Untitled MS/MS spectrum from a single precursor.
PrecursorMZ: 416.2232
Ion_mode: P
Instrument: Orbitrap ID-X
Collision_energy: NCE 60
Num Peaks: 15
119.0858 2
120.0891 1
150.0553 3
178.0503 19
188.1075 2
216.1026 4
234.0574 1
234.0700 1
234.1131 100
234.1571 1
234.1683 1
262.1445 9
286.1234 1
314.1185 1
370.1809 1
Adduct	[M+H]+
Precursor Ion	C27H30NO3+
Formula	C27H29NO3
Rdbe	14
Class	Phenylquinolines
Smiles	c1ccccc1-c1ccc(C2C(C(=O)OCC)=C(C)NC3=C2C(=O)CC(C)(C)C3)cc1
Name	ITD-1
